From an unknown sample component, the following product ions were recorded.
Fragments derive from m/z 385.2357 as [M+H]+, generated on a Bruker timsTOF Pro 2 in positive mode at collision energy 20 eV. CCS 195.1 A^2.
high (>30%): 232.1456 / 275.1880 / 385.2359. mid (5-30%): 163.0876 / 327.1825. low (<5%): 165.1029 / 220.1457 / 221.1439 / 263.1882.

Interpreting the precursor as [M+H]+ gives M = 385.2357 - 1.0073, i.e. 384.2284 Da.
Formula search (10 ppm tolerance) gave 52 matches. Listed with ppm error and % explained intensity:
C17H29FN6O3 -0.2 ppm, 100%
C18H33N4O3P -1.6 ppm, 100%
C19H33ClN4O2 -2.0 ppm, 100%
C20H28N6O2 +2.7 ppm, 99%
C17H32N6O2S -6.0 ppm, 100%
NOTE: C20H28N6O2 and C17H29FN6O3 tie on coverage -> reporting C20H28N6O2 (+2.7 ppm, RDBE 10)
Peak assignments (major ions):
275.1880 C15H23N4O+, loss of C5H6N2O
232.1456 C13H18N3O+, loss of C7H11N3O
220.1457 C12H18N3O+, loss of C8H11N3O
163.0876 C9H11N2O+, loss of C11H18N4O
Structural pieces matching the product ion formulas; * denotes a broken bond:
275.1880 *CN1CCCN(C(=O)c2cnc(C)nc2C(C)C)CC1
163.0876 *C(=O)c1cnc(C)nc1C(C)C
The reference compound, Cc1ncc(C(=O)N2CCCN(Cc3noc(C4CC4)n3)CC2)c(C(C)C)n1, has the formula C20H28N6O2.
